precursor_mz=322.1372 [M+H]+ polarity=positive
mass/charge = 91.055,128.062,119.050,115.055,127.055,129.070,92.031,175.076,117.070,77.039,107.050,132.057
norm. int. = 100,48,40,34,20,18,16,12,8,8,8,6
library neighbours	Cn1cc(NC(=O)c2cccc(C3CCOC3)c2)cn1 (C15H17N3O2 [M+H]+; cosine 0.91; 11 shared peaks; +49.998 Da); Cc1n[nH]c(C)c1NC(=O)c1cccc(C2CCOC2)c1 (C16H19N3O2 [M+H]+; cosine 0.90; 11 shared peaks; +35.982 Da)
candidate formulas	C16H17F2N3O2 (+3.2 ppm), C21H20ClN (+4.7 ppm), C12H24N3O3PS (+7.2 ppm); 40 CHNOPSFCl formulas within 10 ppm
formula	C16H17F2N3O2
fragments	175.076 C11H11O2+; 129.070 C10H9+; 128.062 C5H7FN3+; 117.070 C9H9+; 115.055 C9H7+
smiles	O=C(Nc1cnn(CC(F)F)c1)c1cccc(C2CCOC2)c1
instrument	Bruker timsTOF Pro 2
collision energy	60 eV
ccs	181.3
